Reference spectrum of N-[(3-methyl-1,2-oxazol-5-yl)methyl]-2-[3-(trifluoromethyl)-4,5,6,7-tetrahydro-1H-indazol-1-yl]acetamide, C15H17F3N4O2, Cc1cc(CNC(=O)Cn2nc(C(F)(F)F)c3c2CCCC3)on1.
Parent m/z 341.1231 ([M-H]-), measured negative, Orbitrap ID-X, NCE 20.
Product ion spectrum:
341.1222 100
96.0085 36
189.0638 28
41.9980 25
300.0960 11
137.0350 5
246.0850 4
229.0583 3
258.0848 3
201.0637 3
70.0292 2
163.0670 2
